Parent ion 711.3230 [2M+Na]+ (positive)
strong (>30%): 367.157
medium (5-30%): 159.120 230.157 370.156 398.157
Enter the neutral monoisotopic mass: 344.1671. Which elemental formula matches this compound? C18H24N4OS. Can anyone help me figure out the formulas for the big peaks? 367.157 C18H24N4NaOS+. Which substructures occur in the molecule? amide; thioether; benzene ring; pyrrolidine. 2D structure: Cc1cc(C)cc(C2CCCN2C(=O)CCSc2nnc(C)[nH]2)c1. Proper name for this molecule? 1-[2-(3,5-dimethylphenyl)pyrrolidin-1-yl]-3-[(5-methyl-4H-1,2,4-triazol-3-yl)sulfanyl]propan-1-one. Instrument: Bruker timsTOF Pro 2. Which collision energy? 60 eV. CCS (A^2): 257.8.
